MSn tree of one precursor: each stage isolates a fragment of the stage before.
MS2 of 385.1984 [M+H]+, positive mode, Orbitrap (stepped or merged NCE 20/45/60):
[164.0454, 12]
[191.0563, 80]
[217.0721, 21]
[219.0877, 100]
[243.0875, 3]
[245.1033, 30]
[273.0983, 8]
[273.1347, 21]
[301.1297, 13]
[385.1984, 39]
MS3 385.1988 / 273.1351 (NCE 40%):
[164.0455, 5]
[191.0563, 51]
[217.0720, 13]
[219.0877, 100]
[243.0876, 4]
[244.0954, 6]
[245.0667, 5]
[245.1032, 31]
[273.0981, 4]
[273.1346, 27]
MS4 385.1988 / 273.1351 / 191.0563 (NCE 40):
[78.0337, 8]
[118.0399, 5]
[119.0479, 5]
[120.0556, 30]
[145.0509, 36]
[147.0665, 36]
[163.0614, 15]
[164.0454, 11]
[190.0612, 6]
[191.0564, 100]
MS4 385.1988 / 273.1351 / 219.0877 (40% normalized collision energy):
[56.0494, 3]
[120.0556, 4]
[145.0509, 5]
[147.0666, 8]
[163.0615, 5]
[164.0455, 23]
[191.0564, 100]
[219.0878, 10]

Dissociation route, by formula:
C19H25N6O3+, minus C5H8N2O gives C14H17N4O2+, minus C6H10 gives C8H7N4O2+
C19H25N6O3+, minus C5H8N2O gives C14H17N4O2+, minus C4H6 gives C10H11N4O2+
{"formula": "C19H24N6O3", "smiles": "c12cc(C(=O)O)cnc1n(CC)c(N1CCC(c3nc(C(C)C)no3)CC1)n2"}
